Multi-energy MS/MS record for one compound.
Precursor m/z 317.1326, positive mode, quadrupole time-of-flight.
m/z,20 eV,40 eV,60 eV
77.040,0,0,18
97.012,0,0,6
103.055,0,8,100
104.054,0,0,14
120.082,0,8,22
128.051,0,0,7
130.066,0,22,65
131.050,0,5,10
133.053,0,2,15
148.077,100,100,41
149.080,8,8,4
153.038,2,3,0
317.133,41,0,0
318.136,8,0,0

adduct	[M+H]+
fragments	148.077 C9H10NO+; 133.053 C8H7NO+; 130.066 C9H8N+; 120.082 C8H10N+
formula	C17H20N2O2S
smiles	O=C(CCCc1cccs1)NC1CCCc2[nH]c(=O)ccc21
name	N-(2-oxo-1,2,5,6,7,8-hexahydroquinolin-5-yl)-4-(thiophen-2-yl)butanamide
